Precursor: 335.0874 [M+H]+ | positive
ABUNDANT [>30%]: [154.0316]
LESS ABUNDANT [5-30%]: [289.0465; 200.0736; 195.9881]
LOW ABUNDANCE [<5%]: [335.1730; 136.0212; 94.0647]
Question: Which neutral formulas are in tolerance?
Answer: C10H11N10O2P (-0.8 ppm), C16H18N2O2S2 (-2.5 ppm), C18H13F3O3 (-4.7 ppm); 49 CHNOPSFCl formulas within 5 ppm
Question: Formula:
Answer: C16H18N2O2S2
Question: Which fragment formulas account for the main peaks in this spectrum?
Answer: 289.0465 C14H13N2OS2+, 200.0736 C9H14NO2S+, 195.9881 C8H6NOS2+, 154.0316 C7H8NOS+
Question: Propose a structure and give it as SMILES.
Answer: CCOC(=O)c1c(NC(=S)Nc2ccccc2)sc(C)c1C
Question: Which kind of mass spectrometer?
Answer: Orbitrap ID-X
Question: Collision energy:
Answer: 20% (normalized)
